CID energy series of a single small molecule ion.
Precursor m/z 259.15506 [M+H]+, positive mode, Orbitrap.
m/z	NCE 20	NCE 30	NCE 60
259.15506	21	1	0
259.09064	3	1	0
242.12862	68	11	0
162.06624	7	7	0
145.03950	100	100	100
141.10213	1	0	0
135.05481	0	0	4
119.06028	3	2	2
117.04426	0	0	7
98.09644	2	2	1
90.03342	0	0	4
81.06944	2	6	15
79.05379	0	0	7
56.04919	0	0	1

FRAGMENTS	242.12862 C14H16N3O+; 145.03950 C8H5N2O+; 81.06944 C6H9+
FORMULA	C14H18N4O
SMILES	NC1CCC(NC(=O)c2cnn3ccccc23)CC1
